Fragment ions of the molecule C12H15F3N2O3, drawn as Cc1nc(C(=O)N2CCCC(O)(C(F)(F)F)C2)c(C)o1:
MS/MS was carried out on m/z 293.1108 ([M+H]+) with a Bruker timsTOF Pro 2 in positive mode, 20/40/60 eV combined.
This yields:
# tall [> 30 %]
124.040, 293.112 [C12H16F3N2O3+]
# medium [5–30 %]
82.029, 152.069 [C6H9F3N+]
# short [≤ 5 %]
96.045 [C5H6NO+], 142.050
CCS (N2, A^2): 156.2
